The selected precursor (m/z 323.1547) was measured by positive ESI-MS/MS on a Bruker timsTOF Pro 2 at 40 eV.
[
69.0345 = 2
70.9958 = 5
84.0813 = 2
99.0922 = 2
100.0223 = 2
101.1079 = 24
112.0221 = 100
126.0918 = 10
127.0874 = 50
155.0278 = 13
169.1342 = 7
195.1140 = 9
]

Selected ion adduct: [M+H]+
Which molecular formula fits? C15H22N4O2S
Compound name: 4-cyclopropanecarbonyl-N-[(2-methyl-1,3-thiazol-5-yl)methyl]-1,4-diazepane-1-carboxamide
Which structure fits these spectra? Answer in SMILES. Cc1ncc(CNC(=O)N2CCCN(C(=O)C3CC3)CC2)s1
